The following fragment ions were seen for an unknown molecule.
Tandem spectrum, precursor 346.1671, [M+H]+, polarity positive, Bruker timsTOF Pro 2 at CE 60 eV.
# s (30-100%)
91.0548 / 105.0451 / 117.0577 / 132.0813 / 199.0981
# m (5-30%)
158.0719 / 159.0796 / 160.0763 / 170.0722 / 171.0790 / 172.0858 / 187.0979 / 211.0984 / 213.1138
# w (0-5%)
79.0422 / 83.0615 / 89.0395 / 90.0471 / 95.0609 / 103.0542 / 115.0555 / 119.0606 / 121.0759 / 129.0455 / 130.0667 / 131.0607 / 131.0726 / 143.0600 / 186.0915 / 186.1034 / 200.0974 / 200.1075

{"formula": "C20H19N5O", "smiles": "Cc1cc(NCCN2C(=O)Cc3ccccc32)nc(-c2ccncc2)n1"}
